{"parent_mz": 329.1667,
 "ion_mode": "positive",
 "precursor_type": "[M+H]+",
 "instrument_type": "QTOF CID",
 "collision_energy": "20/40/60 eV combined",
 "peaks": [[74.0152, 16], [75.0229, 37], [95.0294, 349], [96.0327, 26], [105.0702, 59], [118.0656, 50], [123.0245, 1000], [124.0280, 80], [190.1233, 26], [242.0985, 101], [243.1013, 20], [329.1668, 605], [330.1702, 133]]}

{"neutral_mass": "328.1587", "precursor_ion": "C19H22FN2O2+", "fragments": "242.0985 C15H13FNO+, 123.0245 C7H4FO+, 118.0656 C8H8N+, 105.0702 C8H9+, 95.0294 C6H4F+, 75.0229 C6H3+", "neutral_losses": "C4H9NO (morpholine) to 242.0985", "formula": "C19H21FN2O2", "rdbe": "10", "groups": "amide, tertiary amine, benzene ring, morpholine, aryl fluoride", "name": "4-fluoro-N-({2-[(morpholin-4-yl)methyl]phenyl}methyl)benzamide", "smiles": "O=C(NCc1ccccc1CN1CCOCC1)c1ccc(F)cc1"}
